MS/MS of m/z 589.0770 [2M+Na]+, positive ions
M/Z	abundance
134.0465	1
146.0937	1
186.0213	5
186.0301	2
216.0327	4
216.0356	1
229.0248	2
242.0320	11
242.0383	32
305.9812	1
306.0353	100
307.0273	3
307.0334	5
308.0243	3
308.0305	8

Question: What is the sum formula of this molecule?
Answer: C11H13N3O2S2
Question: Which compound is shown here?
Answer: N-(2-methanesulfinylethyl)-3-(thiophen-2-yl)-1H-pyrazole-5-carboxamide
Question: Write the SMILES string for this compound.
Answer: CS(=O)CCNC(=O)c1cc(-c2cccs2)n[nH]1
Question: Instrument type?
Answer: Bruker timsTOF Pro 2
Question: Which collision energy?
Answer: stepped 20/40/60 eV
